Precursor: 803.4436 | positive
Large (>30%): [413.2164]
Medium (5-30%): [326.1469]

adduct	[2M+Na]+
formula	C20H30N4O4
fragments	413.2164 C20H30N4NaO4+, 326.1469 C16H21N3NaO3+
smiles	CC(c1ccccc1)C(CNC(=O)N1CCOCC1)NC(=O)N1CCOCC1
name	N-{1-[(morpholine-4-carbonyl)amino]-3-phenylbutan-2-yl}morpholine-4-carboxamide
instrument	Bruker timsTOF Pro 2
collision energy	stepped 20/40/60 eV
ccs	280.6
